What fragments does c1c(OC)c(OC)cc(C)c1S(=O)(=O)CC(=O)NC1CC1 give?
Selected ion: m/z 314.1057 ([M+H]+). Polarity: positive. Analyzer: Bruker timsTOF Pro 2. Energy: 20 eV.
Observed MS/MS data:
strong (>30%): 152.0835 [C9H12O2+]
medium (5-30%): 151.0759 [C9H11O2+] 165.0914 215.0379 [C9H11O4S+]
weak (<5%): 137.0604 [C8H9O2+] 150.0686 [C9H10O2+] 167.0705
Ion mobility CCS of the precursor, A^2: 172.8
